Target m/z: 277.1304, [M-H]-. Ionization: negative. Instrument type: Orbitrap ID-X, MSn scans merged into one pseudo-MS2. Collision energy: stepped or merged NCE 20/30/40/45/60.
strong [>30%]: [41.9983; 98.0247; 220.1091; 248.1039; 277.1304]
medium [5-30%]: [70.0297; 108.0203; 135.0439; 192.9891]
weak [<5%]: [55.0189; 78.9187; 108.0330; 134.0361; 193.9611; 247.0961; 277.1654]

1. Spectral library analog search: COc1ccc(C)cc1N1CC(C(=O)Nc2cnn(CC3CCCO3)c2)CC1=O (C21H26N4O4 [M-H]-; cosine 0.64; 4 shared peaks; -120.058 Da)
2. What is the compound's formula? C13H18N4O3
3. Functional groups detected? amide, lactam, pyrazole
4. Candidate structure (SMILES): O=C1CC(C(=O)Nc2cnn(CC3CCCO3)c2)CN1
